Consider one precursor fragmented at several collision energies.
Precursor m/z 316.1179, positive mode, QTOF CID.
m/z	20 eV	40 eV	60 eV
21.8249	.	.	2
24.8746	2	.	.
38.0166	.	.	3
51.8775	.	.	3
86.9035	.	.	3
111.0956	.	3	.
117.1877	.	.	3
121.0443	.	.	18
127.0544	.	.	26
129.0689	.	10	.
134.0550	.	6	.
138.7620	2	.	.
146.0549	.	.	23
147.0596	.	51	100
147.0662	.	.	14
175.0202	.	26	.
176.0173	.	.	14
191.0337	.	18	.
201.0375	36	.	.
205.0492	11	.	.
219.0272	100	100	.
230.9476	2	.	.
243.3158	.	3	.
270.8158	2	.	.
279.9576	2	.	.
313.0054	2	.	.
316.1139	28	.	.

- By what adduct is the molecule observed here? [M+H-H2O]+
- Candidate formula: C18H20FNO2S
- Structural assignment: C(C(O)C1CC1)N(C)C(=O)c1cc(-c2ccc(F)cc2)c(C)s1
